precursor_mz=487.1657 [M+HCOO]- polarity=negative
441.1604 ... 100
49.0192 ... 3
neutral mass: 442.1675
formula: C22H26N4O4S
name: N,2-DIMETHYL-N-(4-METHYLPHENYL)-5-[4-(PIPERIDINE-1-CARBONYL)-1H-PYRAZOL-5-YL]FURAN-3-SULFONAMIDE
smiles: Cc1ccc(N(C)S(=O)(=O)c2cc(-c3[nH]ncc3C(=O)N3CCCCC3)oc2C)cc1
instrument: Orbitrap ID-X
collision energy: NCE 20
